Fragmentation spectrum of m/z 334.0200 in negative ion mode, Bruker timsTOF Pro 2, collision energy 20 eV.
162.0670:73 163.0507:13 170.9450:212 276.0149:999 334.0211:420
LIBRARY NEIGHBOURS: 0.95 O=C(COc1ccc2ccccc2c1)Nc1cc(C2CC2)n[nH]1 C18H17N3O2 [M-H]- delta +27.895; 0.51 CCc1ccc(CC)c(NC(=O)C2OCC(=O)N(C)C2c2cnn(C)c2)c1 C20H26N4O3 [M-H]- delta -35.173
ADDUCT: [M-H]-
FORMULA: C14H14BrN3O2
FRAGMENTS: 276.0149 C12H11BrN3-, 170.9450 C6H4BrO-, 162.0670 C8H8N3O-
SMILES: C1(c2cc(NC(=O)COc3ccc(Br)cc3)[nH]n2)CC1
